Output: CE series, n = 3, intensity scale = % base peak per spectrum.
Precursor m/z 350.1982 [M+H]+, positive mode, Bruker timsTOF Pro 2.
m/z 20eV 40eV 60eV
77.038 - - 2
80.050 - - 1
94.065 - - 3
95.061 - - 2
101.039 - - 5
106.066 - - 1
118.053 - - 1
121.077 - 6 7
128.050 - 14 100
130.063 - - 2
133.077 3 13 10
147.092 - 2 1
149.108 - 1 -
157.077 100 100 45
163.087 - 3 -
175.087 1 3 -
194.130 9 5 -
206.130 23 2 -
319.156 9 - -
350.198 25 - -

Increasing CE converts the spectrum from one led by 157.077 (C10H9N2+) to one led by 128.050 (C9H6N+).
fragments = 206.130 C11H16N3O+, 157.077 C10H9N2+, 133.077 C8H9N2+, 128.050 C9H6N+
formula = C20H23N5O
smiles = c1cc(NCC2CCC(=O)N(C)C2c2cnn(C)c2)nc2ccccc12
